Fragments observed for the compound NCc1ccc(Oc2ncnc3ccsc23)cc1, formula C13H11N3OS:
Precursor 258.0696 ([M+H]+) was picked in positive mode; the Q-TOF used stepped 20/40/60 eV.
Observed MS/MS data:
77.0392: 139 / 79.0549: 24 / 98.0065: 30 / 107.0497: 606 / 125.0172: 24 / 135.0015: 164 / 152.0282: 1000 / 258.0704: 128
Collision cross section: 160.6
